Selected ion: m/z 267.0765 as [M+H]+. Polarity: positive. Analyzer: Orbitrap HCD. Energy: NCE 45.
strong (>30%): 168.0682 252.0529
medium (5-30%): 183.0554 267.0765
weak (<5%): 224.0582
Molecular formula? C15H10N2O3. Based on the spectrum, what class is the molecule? Indolonaphthyridine alkaloids. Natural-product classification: Alkaloids > Tryptophan alkaloids. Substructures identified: phenol, methoxy, benzene ring, pyridine, indole. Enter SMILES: COc1c(O)c(=O)n2c3ccccc3c3ccnc1c32. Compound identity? Nigakinone.
